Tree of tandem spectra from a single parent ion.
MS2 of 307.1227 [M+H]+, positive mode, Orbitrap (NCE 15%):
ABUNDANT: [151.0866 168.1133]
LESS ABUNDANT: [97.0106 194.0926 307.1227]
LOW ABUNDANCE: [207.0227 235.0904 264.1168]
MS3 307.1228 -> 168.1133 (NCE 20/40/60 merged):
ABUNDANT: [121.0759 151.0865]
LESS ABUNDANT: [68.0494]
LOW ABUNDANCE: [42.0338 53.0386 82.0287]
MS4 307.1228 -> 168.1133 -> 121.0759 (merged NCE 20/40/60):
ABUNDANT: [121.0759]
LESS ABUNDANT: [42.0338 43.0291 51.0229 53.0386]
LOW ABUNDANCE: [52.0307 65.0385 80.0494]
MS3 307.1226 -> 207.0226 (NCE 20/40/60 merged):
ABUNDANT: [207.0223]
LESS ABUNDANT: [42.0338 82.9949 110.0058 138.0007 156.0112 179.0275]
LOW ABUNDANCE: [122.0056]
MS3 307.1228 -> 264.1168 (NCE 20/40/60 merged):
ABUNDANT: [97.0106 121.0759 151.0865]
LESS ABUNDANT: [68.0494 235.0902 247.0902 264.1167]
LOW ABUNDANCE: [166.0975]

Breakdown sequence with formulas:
C14H19N4O2S+ -(C6H5NOS)-> C8H14N3O+ -(CH5NO)-> C7H9N2+
C14H19N4O2S+ -(CHNO)-> C13H18N3OS+
formula	C14H18N4O2S
smiles	Cn1nc(CNC(=O)NCc2cccs2)c2c1CCOC2
